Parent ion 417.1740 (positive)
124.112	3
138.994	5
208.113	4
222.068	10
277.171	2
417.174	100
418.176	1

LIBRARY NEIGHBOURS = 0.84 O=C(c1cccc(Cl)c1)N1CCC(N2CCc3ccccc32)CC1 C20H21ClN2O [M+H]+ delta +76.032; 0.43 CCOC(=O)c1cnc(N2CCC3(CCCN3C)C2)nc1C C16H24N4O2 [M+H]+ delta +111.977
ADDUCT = [M+H]+
CANDIDATE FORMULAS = C23H26ClFN2O2 (+0.1 ppm), C19H24F4N4S (+2.3 ppm), C11H20F4N10O3 (+2.7 ppm), C15H32N2O7S2 (+3.9 ppm), C15H23F2N8O2P (+4.2 ppm); 77 CHNOPSFCl formulas within 5 ppm
FORMULA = C23H26ClFN2O2
GROUPS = amide; tertiary amine; benzene ring; piperidine; aryl fluoride; aryl chloride
SMILES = O=C(c1ccc(Cl)cc1)N1CCC(N2CCC(Oc3ccccc3F)CC2)CC1
INSTRUMENT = Orbitrap ID-X
COLLISION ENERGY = NCE 20%
